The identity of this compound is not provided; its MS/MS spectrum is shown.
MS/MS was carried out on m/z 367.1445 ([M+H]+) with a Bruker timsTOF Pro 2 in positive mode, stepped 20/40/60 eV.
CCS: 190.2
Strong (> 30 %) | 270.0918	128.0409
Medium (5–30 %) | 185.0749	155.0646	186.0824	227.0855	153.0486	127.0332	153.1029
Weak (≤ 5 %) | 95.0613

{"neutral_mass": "366.1362", "precursor_ion": "C16H23N4O4S+", "fragments": "270.0918 C11H16N3O3S+; 186.0824 C8H14N2OS+; 185.0749 C8H13N2OS+; 155.0646 C7H11N2S+; 128.0409 C5H8N2S+", "formula": "C16H22N4O4S", "rdbe": "8", "groups": "amide, methoxy, urea, thioether, furan, imidazole", "smiles": "COCCn1c(SCC(=O)NC(=O)NCc2ccco2)nc(C)c1C"}
